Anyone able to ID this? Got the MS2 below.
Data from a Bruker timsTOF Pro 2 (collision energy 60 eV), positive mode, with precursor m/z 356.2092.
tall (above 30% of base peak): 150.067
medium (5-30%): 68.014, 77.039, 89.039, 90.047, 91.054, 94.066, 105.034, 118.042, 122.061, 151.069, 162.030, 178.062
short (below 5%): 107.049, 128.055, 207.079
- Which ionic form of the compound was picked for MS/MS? [M+H]+
- Neutral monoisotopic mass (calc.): 355.2008
- Fragment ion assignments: 162.030 C7H4N3O2+; 150.067 C7H8N3O+; 94.066 C6H8N+; 91.054 C7H7+; 90.047 C7H6+
- Formula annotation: C19H25N5O2
- Structure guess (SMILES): c1(CN(C)CC=C)ccc(C(=O)Nc2c(C(C)C)n[nH]c2C(N)=O)cc1
